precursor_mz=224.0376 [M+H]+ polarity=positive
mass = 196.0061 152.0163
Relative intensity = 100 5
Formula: C10H9NO3S
Note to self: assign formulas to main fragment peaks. 196.0061 C8H6NO3S+, 152.0163 C7H6NOS+
Losses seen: C2H4 (ethylene) to 196.0061
Record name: 4-Ethoxythieno[2,3-b]pyridine-2-carboxylic acid
Tentative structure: n1ccc(OCC)c2cc(C(=O)O)sc12
MS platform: Orbitrap ID-X
Collision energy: NCE 30
